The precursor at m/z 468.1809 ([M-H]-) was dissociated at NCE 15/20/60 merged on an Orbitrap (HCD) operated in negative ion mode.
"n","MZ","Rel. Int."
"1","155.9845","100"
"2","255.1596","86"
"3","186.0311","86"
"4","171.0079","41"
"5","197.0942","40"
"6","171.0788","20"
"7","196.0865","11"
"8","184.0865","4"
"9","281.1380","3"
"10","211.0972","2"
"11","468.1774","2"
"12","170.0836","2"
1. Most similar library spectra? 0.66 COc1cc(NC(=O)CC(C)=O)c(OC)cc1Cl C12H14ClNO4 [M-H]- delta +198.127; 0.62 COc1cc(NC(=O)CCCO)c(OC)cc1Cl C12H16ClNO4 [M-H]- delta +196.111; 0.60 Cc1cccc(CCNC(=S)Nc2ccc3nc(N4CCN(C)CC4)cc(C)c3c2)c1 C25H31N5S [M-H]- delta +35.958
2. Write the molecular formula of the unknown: C24H28ClN5O3
3. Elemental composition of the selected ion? C24H27ClN5O3-
4. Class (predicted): Diazinanes / Piperazines
5. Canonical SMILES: COc1cc(OC)c(NC(=O)Nc2ccc3nc(N4CCN(C)CC4)cc(C)c3c2)cc1Cl
